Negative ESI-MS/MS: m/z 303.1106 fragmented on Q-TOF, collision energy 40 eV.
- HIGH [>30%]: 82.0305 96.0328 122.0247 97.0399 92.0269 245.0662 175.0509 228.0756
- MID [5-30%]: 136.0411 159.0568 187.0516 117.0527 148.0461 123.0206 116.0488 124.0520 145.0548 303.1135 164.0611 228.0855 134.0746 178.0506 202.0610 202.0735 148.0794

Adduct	[M-H]-
Formula	C14H16N4O4
Smiles	Cc1cc(NC(=O)N(C)C(C)c2cccc([N+](=O)[O-])c2)no1
